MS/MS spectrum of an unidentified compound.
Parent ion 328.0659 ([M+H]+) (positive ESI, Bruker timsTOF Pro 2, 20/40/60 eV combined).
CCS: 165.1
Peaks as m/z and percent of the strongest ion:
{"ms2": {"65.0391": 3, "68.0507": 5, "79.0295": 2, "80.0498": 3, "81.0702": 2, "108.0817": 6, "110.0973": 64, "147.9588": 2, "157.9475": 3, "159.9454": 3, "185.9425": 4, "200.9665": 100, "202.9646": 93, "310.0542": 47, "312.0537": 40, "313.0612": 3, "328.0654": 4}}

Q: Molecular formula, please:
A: C13H18BrN3O2
Q: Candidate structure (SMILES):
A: n1[nH]c(C(=O)N2CCC(O)(C3CC3)C2)c(Br)c1CC
Q: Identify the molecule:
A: 1-(4-bromo-3-ethyl-1H-pyrazole-5-carbonyl)-3-cyclopropylpyrrolidin-3-ol
